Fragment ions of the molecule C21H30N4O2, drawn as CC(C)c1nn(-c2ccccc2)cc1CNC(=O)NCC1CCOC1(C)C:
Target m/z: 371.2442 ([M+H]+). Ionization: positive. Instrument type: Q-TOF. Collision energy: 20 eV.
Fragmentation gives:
187.1237 1.000
199.1236 0.193
242.1291 0.135
271.1555 0.030
371.2450 0.861
CCS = 200.9
